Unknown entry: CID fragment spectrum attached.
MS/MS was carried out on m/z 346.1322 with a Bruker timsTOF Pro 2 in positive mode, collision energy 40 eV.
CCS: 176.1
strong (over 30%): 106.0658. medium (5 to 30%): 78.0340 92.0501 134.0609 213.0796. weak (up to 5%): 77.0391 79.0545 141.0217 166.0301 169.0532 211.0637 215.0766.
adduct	[M+H]+
neutral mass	345.1244
fragments	213.0796 C10H14ClN2O+, 211.0637 C10H12ClN2O+, 169.0532 C8H10ClN2+, 141.0217 C6H6ClN2+, 134.0609 C8H8NO+, 106.0658 C7H8N+, 92.0501 C6H6N+, 78.0340 C5H4N+
diagnostic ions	77.0391 = phenyl
formula	C18H20ClN3O2
rdbe	10
groups	amide, aniline nitrogen, benzene ring, pyridine, morpholine, aryl chloride
smiles	O=C(CCc1cccnc1)Nc1cccc(Cl)c1N1CCOCC1
